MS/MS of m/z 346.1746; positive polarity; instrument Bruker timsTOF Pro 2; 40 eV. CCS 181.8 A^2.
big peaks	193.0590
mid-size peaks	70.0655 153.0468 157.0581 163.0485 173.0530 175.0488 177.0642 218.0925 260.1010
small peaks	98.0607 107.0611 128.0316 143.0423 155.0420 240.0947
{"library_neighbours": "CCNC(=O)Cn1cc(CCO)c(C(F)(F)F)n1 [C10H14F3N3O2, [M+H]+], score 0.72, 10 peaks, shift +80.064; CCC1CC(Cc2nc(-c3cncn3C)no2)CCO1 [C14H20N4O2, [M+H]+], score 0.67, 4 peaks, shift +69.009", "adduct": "[M+H]+", "candidate_formulas": "C16H22F3N3O2 (+2.6 ppm), C15H27ClF3NO2 (-2.7 ppm), C18H23N3O4 (-4.4 ppm), C19H21F2N3O (+6.0 ppm), C15H30ClF2NOS (-9.1 ppm); 47 CHNOPSFCl formulas within 10 ppm", "formula": "C16H22F3N3O2", "fragments": "260.1010 C11H13F3N3O+; 193.0590 C7H8F3N2O+; 177.0642 C7H8F3N2+; 175.0488 C7H6F3N2+; 70.0655 C4H8N+", "name": "N-cyclopentyl-N-cyclopropyl-2-[4-(2-hydroxyethyl)-3-(trifluoromethyl)-1H-pyrazol-1-yl]acetamide", "smiles": "O=C(Cn1cc(CCO)c(C(F)(F)F)n1)N(C1CCCC1)C1CC1"}
